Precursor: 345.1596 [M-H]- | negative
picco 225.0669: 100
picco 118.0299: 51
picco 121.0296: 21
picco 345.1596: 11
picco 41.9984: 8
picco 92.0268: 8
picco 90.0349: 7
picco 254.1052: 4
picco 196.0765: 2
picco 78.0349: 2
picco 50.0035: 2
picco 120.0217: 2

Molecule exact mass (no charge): 346.1681. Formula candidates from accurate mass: C16H27ClN2O4 (+2.7 ppm), C15H27N2O5P (+3.2 ppm), C22H22N2O2 (-3.6 ppm); 25 CHNOPSFCl formulas within 5 ppm. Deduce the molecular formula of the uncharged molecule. C22H22N2O2. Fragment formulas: 225.0669 C13H9N2O2-; 118.0299 C7H4NO-; 92.0268 C6H4O-; 90.0349 C6H4N-; 41.9984 CNO-. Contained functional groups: amide, benzene ring, pyridine. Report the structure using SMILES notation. c1(OCC)ccc(C(Cc2ccccc2)NC(=O)c2ccncc2)cc1. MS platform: Orbitrap ID-X, MSn scans merged into one pseudo-MS2. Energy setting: NCE 20/30/40/60 merged.
